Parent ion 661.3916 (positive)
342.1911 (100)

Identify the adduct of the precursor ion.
[2M+Na]+
Give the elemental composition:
C16H25N5O2
Major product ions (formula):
342.1911 C16H25N5NaO2+
Instrument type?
Bruker timsTOF Pro 2
Energy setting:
40 eV
CCS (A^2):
262.3
